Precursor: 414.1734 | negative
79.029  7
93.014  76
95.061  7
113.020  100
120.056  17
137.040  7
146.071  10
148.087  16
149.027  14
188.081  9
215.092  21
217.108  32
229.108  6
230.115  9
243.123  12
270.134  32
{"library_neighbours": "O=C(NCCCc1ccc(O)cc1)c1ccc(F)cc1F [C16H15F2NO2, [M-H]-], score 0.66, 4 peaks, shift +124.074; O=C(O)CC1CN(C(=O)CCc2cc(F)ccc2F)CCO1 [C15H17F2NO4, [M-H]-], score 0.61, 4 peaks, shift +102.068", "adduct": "[M-H]-", "candidate_formulas": "C13H31Cl2N9S (+1.6 ppm), C21H23F2N5O2 (-3.1 ppm), C19H25N7O2S (+3.9 ppm); 54 CHNOPSFCl formulas within 5 ppm", "formula": "C21H23F2N5O2", "precursor_ion": "C21H22F2N5O2-", "smiles": "Cc1nn(-c2nc(=O)c(C)c(C)[nH]2)c(C)c1CCC(=O)NCc1c(F)cccc1F", "instrument": "Orbitrap ID-X", "collision_energy": "NCE 60"}
